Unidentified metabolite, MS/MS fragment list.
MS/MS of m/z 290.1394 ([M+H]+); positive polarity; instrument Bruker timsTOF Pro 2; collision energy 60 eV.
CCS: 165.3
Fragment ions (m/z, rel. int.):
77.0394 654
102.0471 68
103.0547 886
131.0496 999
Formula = C16H19NO4
Smiles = COC(=O)C1C(O)CCCN1Cc1coc2ccccc12
